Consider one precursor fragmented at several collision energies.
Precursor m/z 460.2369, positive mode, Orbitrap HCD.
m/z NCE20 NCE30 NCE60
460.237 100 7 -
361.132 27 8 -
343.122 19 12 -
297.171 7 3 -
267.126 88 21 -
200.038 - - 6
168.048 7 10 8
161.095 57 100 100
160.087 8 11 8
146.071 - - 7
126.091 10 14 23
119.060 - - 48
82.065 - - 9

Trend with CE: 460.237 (C23H34N5O3S+) dominant early, 161.095 (C9H11N3+) dominant late.
{"adduct": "[M+H]+", "fragments": "361.132 C17H21N4O3S+, 343.122 C17H19N4O2S+, 267.126 C12H19N4OS+, 161.095 C9H11N3+, 160.087 C9H10N3+, 126.091 C7H12NO+, 119.060 C7H7N2+", "formula": "C23H33N5O3S", "smiles": "Cc1c(C(=O)N2CCC(C)CC2)c(S(=O)(=O)N2CCN(c3ccccn3)CC2)c(C)n1C", "name": "1-(PYRIDIN-2-YL)-4-{[1,2,5-TRIMETHYL-4-(4-METHYLPIPERIDINE-1-CARBONYL)-1H-PYRROL-3-YL]SULFONYL}PIPERAZINE"}
